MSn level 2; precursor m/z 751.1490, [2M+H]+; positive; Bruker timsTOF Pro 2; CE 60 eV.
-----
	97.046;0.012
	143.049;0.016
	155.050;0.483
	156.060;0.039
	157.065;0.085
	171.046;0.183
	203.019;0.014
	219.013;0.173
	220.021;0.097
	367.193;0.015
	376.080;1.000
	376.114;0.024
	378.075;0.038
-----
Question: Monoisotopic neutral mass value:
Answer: 375.0723
Question: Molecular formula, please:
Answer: C14H18FN3O4S2
Question: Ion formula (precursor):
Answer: C28H37F2N6O8S4+
Question: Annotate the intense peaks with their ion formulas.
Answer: 155.050 C8H8FO2+
Question: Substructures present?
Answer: methoxy; sulfonamide; benzene ring; aryl fluoride
Question: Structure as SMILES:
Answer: COc1cc(F)c(S(=O)(=O)Nc2nnc(CC(C)C)s2)cc1OC
